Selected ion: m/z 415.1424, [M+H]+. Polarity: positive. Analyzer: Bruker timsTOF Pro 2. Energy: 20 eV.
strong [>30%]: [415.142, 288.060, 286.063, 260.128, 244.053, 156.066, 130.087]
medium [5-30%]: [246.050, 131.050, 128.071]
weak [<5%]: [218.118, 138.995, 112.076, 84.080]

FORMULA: C22H23ClN2O4
FRAGMENTS: 286.063 C16H13ClNO2+; 260.128 C15H18NO3+; 244.053 C14H11ClNO+; 156.066 C7H10NO3+; 138.995 C7H4ClO+; 131.050 C9H7O+; 130.087 C6H12NO2+; 128.071 C6H10NO2+
SMILES: CC1(C(=O)O)CCN(C(=O)CC(NC(=O)c2ccccc2Cl)c2ccccc2)C1
